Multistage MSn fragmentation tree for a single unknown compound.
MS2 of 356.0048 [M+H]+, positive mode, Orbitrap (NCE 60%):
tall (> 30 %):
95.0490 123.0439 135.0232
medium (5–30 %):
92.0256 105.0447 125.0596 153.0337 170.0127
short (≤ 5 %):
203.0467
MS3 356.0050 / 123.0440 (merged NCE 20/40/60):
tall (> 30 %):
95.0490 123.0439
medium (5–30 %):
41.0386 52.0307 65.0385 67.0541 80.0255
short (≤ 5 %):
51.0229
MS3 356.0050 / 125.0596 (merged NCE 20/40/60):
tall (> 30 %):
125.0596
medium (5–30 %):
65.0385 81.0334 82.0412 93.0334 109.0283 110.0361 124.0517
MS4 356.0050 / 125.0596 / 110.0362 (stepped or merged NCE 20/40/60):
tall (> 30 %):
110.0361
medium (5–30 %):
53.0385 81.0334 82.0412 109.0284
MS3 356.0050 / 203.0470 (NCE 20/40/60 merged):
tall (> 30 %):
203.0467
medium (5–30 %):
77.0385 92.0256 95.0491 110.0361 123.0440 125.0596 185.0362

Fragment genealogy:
C14H16BrNO3P+, minus C7H9BrNOP gives C7H7O2+
C14H16BrNO3P+, minus C7H7BrNOP gives C7H9O2+, minus CH3 gives C6H6O2+
Identify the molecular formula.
C14H15BrNO3P
Identify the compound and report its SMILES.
COc1ccc(OP(C)(=O)Nc2cccc(Br)c2)cc1
Identity:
4-methoxyphenyl N-(3-bromophenyl)-P-methylphosphonamidoate
